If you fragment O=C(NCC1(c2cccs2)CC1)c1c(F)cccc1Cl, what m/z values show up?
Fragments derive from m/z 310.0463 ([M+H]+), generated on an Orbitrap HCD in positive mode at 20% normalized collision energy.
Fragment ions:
97.010 58
137.042 276
156.985 999
174.012 398
310.046 71
